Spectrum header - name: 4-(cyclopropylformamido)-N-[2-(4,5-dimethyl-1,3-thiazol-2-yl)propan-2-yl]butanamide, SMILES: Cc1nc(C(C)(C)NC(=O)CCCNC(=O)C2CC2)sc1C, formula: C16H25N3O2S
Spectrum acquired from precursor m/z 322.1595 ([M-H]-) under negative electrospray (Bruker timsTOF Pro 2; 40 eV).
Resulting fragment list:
up to 5%: 124.081 / 152.072 / 236.140
5 to 30%: 78.035 / 84.044 / 124.077
over 30%: 112.023
CCS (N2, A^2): 186.8
